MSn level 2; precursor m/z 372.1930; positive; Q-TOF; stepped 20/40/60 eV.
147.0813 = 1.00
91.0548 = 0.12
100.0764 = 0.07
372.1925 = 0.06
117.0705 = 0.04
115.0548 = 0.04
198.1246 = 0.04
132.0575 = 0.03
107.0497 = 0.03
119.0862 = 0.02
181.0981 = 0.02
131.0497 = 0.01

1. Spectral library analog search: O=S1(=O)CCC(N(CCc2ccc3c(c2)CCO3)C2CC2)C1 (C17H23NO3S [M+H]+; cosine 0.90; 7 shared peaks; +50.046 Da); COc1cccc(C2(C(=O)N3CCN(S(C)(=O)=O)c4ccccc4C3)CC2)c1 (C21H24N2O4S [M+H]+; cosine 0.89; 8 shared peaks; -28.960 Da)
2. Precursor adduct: [M+H]+
3. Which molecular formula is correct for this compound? C20H25N3O4
4. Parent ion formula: C20H26N3O4+
5. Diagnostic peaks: 91.0548 = benzyl/tropylium
6. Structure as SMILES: CCc1noc(C2(NC(=O)C3CCc4cccc(OC)c43)CCOCC2)n1
7. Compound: N-[4-(3-ethyl-1,2,4-oxadiazol-5-yl)oxan-4-yl]-7-methoxy-2,3-dihydro-1H-indene-1-carboxamide
